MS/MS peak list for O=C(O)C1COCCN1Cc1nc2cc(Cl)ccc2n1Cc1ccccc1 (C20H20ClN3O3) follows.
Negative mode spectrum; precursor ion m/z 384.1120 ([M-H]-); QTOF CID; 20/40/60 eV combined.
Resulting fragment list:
strong (>30%): 204.0334 [C10H7ClN3-] 384.1122 [C20H19ClN3O3-]
medium (5-30%): 164.0148 176.0026 [C8H3ClN3-] 177.0227 [C9H6ClN2-] 190.0303 218.0492 [C11H9ClN3-] 249.0675 340.1217 [C19H19ClN3O-]
weak (<5%): 151.0072 [C7H4ClN2-] 165.0222 [C8H6ClN2-] 178.0210 191.0381 [C10H8ClN2-] 220.0279 [C10H7ClN3O-] 253.0537 [C15H10ClN2-] 255.0690 [C15H12ClN2-]
